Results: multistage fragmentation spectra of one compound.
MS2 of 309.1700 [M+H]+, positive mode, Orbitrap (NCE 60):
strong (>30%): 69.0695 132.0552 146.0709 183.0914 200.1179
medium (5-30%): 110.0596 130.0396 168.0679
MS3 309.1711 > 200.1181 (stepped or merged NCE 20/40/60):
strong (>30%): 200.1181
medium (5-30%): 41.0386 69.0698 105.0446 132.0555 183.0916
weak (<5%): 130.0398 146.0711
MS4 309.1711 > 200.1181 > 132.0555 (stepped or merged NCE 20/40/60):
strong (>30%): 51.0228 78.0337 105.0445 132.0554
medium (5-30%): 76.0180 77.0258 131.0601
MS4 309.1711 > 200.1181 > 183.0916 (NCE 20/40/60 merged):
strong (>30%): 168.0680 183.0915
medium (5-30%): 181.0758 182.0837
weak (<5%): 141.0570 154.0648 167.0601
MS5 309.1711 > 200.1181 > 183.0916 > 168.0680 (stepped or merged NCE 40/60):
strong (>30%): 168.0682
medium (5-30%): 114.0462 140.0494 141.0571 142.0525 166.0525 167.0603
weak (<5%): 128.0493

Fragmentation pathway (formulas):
C18H21N4O+ -(C6H7NO)-> C12H14N3+ -(C5H8)-> C7H6N3+
C18H21N4O+ -(C6H7NO)-> C12H14N3+ -(H3N)-> C12H11N2+ -(CH3)-> C11H8N2+
Which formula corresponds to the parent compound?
C18H20N4O
What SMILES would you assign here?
Cc1cnccc1OCC1CCN(c2cccnc2C#N)CC1
Which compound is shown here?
3-(4-{[(3-methylpyridin-4-yl)oxy]methyl}piperidin-1-yl)pyridine-2-carbonitrile
